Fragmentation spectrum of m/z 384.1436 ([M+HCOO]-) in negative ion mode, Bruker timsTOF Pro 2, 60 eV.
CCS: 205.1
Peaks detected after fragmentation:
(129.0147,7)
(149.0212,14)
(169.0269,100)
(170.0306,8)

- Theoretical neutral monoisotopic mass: 339.1446
- Deduce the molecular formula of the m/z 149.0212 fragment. C9H3F2-
- What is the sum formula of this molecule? C18H20F3NO2
- Index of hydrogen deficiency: 8
- Functional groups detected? amide; benzene ring; trifluoromethyl; alkyne
- Elucidated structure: CC(C(=O)NCC#Cc1ccc(C(F)(F)F)cc1)C1CCOCC1
- Proper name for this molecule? 2-(oxan-4-yl)-N-{3-[4-(trifluoromethyl)phenyl]prop-2-yn-1-yl}propanamide
